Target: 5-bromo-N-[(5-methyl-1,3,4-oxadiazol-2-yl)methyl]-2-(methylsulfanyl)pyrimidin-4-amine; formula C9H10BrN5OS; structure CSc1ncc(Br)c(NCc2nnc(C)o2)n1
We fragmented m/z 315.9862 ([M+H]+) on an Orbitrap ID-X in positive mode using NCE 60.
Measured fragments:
61.010 3
85.039 17 C3H5N2O+
131.944 28
156.939 3 C4H2BrN2+
158.955 15 C4H4BrN2+
183.951 8 C5H3BrN3+
202.927 100 C5H4BrN2S+
231.954 62 C6H7BrN3S+
